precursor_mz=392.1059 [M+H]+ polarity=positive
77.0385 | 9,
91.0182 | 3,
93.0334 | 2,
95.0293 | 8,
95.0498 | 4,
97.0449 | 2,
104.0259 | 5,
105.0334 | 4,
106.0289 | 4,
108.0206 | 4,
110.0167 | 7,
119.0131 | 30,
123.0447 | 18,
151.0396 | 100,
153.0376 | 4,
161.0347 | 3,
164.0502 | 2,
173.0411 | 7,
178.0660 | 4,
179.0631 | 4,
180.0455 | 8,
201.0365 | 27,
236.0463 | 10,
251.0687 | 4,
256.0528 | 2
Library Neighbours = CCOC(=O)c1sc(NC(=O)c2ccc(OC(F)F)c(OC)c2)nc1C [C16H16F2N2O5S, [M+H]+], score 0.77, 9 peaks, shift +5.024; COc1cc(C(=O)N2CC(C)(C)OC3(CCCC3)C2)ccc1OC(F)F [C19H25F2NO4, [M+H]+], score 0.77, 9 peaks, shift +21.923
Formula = C18H15F2N3O5
Smiles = COC(=O)c1n[nH]c2ccc(NC(=O)c3ccc(OC(F)F)c(OC)c3)cc12
Instrument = Bruker timsTOF Pro 2
Collision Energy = 60 eV
Ccs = 197.2
